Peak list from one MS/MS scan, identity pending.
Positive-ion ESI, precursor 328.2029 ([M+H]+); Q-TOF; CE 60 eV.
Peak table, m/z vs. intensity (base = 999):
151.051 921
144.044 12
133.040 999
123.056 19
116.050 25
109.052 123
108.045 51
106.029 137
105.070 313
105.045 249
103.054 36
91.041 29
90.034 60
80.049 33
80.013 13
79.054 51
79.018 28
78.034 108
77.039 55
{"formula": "C19H25N3O2", "rdbe": "9", "groups": "urea, benzene ring, pyridine", "smiles": "CCCOc1ccc(CNC(=O)N(C)Cc2ccccc2C)cn1"}
